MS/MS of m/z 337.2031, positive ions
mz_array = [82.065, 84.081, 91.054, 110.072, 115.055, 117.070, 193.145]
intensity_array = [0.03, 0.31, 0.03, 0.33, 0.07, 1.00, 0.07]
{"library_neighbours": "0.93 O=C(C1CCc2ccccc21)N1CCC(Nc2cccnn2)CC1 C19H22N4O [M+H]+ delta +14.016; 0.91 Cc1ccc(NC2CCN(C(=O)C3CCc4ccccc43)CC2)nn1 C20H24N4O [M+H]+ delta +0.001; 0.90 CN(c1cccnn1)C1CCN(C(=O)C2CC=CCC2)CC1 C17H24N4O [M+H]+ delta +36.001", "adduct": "[M+H]+", "neutral_mass": "336.1950", "formula": "C20H24N4O", "fragments": "193.145 C10H17N4+, 117.070 C9H9+, 115.055 C9H7+, 110.072 C5H8N3+, 84.081 C5H10N+", "diagnostic_ions": "91.054 = benzyl/tropylium; 84.081 = tetrahydropyridinium (piperidine type)", "smiles": "C(=O)(C1CCc2ccccc21)N1CCC(N(C)c2cccnn2)CC1", "instrument": "Bruker timsTOF Pro 2", "collision_energy": "40 eV", "ccs": "176.1"}
